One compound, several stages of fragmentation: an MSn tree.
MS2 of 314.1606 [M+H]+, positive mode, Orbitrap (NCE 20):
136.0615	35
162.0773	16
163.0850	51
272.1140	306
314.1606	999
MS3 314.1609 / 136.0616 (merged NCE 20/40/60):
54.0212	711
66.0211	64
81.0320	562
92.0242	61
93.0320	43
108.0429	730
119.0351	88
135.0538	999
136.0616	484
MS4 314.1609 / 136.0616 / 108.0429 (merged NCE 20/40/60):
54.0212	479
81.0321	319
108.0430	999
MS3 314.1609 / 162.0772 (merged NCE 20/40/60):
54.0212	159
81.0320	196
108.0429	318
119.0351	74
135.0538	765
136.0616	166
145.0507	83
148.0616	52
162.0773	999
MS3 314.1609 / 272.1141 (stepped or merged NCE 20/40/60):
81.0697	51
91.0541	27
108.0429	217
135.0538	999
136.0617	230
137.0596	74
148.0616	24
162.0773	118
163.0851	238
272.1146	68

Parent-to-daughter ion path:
C16H20N5O2+, minus C11H14O2 gives C5H6N5+, minus CH2N gives C4H4N4+
C16H20N5O2+, minus C9H12O2 gives C7H8N5+
C16H20N5O2+, minus C3H6 gives C13H14N5O2+
Q: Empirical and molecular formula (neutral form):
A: C16H19N5O2
Q: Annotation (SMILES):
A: CC(C)Oc1ccc(OCCn2cnc3c(N)ncnc32)cc1
